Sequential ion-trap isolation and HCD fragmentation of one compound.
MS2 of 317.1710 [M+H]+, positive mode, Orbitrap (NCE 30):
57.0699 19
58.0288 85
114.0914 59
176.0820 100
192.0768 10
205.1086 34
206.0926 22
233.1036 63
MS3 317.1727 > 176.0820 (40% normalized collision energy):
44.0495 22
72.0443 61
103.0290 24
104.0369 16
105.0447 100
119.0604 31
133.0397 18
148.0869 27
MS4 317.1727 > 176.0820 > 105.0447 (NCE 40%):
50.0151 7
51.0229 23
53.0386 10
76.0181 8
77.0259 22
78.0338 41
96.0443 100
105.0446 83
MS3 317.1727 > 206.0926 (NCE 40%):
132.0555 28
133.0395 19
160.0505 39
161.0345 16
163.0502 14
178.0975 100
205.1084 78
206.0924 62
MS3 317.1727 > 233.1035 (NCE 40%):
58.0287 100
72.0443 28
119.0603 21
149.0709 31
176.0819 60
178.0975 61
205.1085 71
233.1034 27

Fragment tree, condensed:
C15H21N6O2+ -(C6H11N3O)-> C9H10N3O+ -(C3H5NO)-> C6H5N2+
Formula	C15H20N6O2
Smiles	CN(C)C(=O)c1ccnc(NC(=O)c2cn(C(C)(C)C)nn2)c1
